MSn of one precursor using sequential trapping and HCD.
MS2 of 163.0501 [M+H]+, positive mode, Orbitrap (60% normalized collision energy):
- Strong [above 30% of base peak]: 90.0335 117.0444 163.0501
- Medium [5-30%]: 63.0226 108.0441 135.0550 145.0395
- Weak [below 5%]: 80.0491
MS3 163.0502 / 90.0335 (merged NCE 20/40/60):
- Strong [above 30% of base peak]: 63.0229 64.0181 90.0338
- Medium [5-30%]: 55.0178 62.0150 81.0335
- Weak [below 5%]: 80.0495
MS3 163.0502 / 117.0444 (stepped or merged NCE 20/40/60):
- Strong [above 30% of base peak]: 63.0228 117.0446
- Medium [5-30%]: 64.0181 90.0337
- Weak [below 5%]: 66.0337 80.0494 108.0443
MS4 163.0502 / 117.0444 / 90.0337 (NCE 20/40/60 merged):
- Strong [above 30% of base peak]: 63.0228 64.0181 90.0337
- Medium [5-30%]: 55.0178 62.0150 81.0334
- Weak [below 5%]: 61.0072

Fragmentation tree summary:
C8H7N2O2+, minus CH2O2 gives C7H5N2+, minus CHN gives C6H4N+
Neutral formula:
C8H6N2O2
2D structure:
O=C(O)c1c[nH]c2cccnc12
